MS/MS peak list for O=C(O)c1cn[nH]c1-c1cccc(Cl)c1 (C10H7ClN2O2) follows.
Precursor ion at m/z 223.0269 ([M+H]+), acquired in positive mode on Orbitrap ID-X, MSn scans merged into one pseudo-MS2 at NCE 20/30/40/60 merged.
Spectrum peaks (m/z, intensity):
m/z 72.9838: 2
m/z 75.0228: 7
m/z 114.0338: 3
m/z 115.0416: 2
m/z 122.9995: 12
m/z 129.0101: 12
m/z 138.0105: 4
m/z 139.0057: 11
m/z 142.0525: 4
m/z 149.0152: 6
m/z 150.0104: 18
m/z 162.0105: 2
m/z 163.9897: 3
m/z 178.0053: 32
m/z 205.0161: 100
m/z 223.0265: 13
